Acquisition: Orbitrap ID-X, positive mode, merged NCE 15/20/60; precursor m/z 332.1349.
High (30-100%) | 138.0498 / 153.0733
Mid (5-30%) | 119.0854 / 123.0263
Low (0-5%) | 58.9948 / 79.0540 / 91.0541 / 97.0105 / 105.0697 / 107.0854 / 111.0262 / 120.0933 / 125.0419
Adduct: [M+H]+
Formula: C15H25NO3S2
Smiles: CC(C)(C)c1ccc(CNCC2(O)CCS(=O)(=O)CC2)s1
